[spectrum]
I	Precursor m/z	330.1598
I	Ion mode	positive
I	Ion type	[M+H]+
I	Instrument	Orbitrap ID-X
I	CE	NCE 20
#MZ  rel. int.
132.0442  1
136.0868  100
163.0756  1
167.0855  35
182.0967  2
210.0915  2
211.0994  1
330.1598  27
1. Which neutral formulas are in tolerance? C21H19N3O (-0.9 ppm), C11H25FN3O5P (+2.8 ppm), C8H18F3N9O2 (-3.1 ppm); 21 CHNOPSFCl formulas within 5 ppm
2. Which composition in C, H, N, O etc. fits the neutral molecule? C21H19N3O
3. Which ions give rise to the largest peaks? 167.0855 C13H11+, 136.0868 C7H10N3+
4. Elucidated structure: CC(=NNC(=O)C(c1ccccc1)c1ccccc1)c1ccccn1
